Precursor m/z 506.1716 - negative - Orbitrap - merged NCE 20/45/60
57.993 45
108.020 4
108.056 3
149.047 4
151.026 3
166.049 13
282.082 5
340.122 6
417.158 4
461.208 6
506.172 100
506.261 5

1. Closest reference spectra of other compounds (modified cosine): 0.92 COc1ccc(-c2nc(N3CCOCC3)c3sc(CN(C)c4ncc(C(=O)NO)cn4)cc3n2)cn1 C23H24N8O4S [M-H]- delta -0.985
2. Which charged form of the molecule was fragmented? [M-H]-
3. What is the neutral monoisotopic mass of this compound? 507.1801
4. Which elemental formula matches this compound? C23H25N9O3S
5. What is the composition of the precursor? C23H24N9O3S-
6. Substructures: amide, pyridine, morpholine, thiophene, pyrimidine
7. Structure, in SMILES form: CNc1ccc(-c2nc(N3CCOCC3)c3sc(CN(C)c4ncc(C(=O)NO)cn4)cc3n2)cn1
